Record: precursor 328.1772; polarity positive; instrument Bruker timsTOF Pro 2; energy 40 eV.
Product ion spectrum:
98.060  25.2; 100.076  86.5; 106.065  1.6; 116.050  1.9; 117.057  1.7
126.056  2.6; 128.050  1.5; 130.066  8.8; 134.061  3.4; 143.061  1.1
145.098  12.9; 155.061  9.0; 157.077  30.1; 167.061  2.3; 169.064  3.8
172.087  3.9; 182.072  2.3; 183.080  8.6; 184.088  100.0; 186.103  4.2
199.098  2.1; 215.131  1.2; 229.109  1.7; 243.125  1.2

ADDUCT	[M+H]+
FORMULA	C17H21N5O2
SMILES	O=C(CN1CCOCC1)N1CCc2nc[nH]c2C1c1cccnc1
NAME	2-(morpholin-4-yl)-1-[4-(pyridin-3-yl)-3H,4H,5H,6H,7H-imidazo[4,5-c]pyridin-5-yl]ethan-1-one
